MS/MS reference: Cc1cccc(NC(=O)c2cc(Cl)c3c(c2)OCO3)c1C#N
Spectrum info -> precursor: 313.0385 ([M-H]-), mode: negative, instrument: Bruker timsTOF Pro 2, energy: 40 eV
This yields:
89.003	41
91.018	19
124.980	100
126.996	13
154.991	8
157.040	58
184.041	27
283.027	9
